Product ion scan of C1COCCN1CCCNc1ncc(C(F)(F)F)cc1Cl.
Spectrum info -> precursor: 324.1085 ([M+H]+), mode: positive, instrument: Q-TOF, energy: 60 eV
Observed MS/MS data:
strong (>30%): 209.010 [C7H5ClF3N2+]
medium (5-30%): 100.076 [C5H10NO+] 146.022 [C6H3F3N+] 173.033 [C7H4F3N2+] 179.983 [C6H2ClF3N+] 181.999 [C6H4ClF3N+]
weak (<5%): 126.015 [C6H2F2N+] 159.977 [C6HClF2N+] 237.041 [C9H9ClF3N2+]
Ion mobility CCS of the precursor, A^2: 166.8
